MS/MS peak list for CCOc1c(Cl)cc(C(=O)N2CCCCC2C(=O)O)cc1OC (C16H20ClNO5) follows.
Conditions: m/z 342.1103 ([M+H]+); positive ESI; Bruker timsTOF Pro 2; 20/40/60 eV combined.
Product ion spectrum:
79.0181 = 2 = C5H3O+ / 85.9920 = 3 / 94.0415 = 3 / 113.9871 = 3 /
129.0107 = 9 = C6H6ClO+ / 141.9823 = 7 / 157.0059 = 18 = C7H6ClO2+ / 185.0008 = 100 = C8H6ClO3+ /
213.0323 = 99 = C10H10ClO3+ / 342.1111 = 2 = C16H21ClNO5+
